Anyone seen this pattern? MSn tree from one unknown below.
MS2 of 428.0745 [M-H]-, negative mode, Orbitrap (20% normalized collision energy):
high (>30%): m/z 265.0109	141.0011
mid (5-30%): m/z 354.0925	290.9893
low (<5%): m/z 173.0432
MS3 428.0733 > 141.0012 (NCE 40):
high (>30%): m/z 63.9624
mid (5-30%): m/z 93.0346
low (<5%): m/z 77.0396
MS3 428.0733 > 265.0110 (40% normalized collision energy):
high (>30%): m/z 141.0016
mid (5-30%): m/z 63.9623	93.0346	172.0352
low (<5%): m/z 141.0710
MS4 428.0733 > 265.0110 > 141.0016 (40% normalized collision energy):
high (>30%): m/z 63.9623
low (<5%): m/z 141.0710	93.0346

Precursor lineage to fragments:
C20H18N3O4S2- -(C14H13N3O2S)-> C6H5O2S-
C20H18N3O4S2- -(C9H9NO2)-> C11H9N2O2S2- -(C5H4N2S)-> C6H5O2S-
Molecular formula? C20H19N3O4S2
Any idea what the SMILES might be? CCOc1ccc(NC(=O)CSc2ccc(S(=O)(=O)c3ccccc3)nn2)cc1
Name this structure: 2-{[6-(BENZENESULFONYL)PYRIDAZIN-3-YL]SULFANYL}-N-(4-ETHOXYPHENYL)ACETAMIDE
